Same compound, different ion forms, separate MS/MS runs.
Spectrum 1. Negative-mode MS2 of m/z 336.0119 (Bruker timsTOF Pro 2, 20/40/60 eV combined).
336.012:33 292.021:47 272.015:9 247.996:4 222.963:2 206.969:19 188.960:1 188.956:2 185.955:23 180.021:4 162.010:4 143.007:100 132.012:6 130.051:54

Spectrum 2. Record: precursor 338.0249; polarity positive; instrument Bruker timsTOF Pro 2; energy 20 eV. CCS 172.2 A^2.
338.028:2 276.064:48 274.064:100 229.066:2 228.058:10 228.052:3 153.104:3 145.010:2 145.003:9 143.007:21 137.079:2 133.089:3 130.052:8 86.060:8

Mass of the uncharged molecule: 337.0192 from 336.0119 as [M-H]-, 337.0176 from 338.0249 as [M+H]+.
Formula: C12H13ClFNO5S
Fragments: from the [M+H]+ precursor, 143.007 C7H5ClF+; 130.052 C5H8NO3+; 86.060 C4H8NO+
Smiles: O=C(O)C1COCCN1S(=O)(=O)Cc1c(F)cccc1Cl
